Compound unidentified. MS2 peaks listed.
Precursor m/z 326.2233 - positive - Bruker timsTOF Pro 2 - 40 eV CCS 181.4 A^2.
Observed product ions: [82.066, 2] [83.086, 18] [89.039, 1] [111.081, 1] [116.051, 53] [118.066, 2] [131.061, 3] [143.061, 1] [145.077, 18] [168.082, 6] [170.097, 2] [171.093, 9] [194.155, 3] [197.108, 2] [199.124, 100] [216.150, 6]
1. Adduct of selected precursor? [M+H]+
2. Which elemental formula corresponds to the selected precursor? C20H28N3O+
3. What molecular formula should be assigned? C20H27N3O
4. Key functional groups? amide; tertiary amine; nitrile; benzene ring; piperidine
5. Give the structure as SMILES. N#Cc1ccccc1CN1CCC(NC(=O)CC2CCCC2)CC1
